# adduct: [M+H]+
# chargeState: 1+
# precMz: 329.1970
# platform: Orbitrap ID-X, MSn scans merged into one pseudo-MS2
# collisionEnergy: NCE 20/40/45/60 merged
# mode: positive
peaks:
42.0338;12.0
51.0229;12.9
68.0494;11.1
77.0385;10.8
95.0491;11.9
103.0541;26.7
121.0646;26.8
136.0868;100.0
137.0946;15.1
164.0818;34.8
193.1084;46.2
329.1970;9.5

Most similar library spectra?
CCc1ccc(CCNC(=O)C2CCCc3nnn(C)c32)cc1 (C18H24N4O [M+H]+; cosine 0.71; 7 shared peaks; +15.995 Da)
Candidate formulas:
C18H24N4O2 (-0.6 ppm), C11H24N10S (-2.7 ppm), C17H28O6 (+3.5 ppm), C11H21FN10O (+4.1 ppm); 16 CHNOPSFCl formulas within 5 ppm
Predicted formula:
C18H24N4O2
Anyone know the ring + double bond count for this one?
9
Compound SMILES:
CCOc1ccccc1CCNC(=O)C1CCc2nc(C)nn2C1
